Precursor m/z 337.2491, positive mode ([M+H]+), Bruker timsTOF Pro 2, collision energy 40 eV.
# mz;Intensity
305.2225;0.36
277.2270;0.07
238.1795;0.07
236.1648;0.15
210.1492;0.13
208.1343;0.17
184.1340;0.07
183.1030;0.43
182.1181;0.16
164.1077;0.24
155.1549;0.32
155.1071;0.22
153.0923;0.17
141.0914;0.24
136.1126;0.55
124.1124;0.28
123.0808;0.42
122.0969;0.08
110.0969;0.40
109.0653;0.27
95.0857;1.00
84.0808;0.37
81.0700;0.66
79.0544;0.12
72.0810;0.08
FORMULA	C19H32N2O3
NEUTRAL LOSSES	CH4O (methanol) to 305.2225
SMILES	C(=O)(CC1(CC(=O)N2CCC(N3CCCC3)CC2)CCCC1)OC
